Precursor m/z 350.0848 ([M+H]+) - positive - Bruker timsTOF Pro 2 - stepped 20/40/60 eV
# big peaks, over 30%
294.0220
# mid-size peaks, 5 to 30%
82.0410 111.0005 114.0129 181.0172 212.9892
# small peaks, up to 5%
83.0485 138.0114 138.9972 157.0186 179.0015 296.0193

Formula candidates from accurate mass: C10H19ClF2N3O4P (+1.6 ppm), C15H16ClN5OS (+3.2 ppm), C11H15N3O10 (+5.1 ppm); 101 CHNOPSFCl formulas within 10 ppm
Which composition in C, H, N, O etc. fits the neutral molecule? C15H16ClN5OS
What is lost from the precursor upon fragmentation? C4H8 (butene) to 294.0220
Inferred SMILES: CC(C)(C)n1ncnc1CSc1nnc(-c2cccc(Cl)c2)o1
